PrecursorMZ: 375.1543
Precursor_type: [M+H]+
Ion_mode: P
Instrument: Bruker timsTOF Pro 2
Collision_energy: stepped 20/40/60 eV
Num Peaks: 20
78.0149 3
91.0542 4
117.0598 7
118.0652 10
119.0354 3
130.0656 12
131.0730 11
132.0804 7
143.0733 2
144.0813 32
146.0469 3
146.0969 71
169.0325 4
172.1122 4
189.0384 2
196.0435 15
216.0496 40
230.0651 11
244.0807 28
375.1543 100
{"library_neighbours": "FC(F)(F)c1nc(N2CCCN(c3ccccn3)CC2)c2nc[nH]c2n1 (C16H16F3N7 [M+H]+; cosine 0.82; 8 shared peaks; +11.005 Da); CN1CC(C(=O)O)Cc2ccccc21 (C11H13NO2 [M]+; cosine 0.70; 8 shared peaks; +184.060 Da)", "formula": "C18H17F3N6", "groups": "aniline nitrogen; benzene ring; imidazole; pyrimidine; trifluoromethyl", "smiles": "FC(F)(F)c1nc(N2CCCN3c4ccccc4CC3C2)c2nc[nH]c2n1"}
